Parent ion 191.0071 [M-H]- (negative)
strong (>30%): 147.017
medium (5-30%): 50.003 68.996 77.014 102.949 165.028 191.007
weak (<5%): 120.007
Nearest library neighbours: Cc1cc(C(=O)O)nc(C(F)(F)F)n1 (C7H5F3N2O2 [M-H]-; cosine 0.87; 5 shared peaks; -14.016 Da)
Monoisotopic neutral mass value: 192.0147
Formulas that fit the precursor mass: C11H6ClF (+0.9 ppm), C6H3F3N2O2 (-1.5 ppm), C7H7F2O2P (-4.1 ppm), C9H2F2N2O (+4.5 ppm)
Determine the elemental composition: C6H3F3N2O2
Which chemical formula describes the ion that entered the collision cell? C6H2F3N2O2-
Label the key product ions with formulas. 147.017 C5H2F3N2-, 77.014 C4HN2-, 68.996 CF3-
Total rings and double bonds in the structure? 5
Annotation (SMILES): O=C(O)c1nccc(C(F)(F)F)n1
Which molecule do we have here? 4-(trifluoromethyl)pyrimidine-2-carboxylic acid
Which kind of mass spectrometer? Orbitrap ID-X
CE: 20% (normalized)
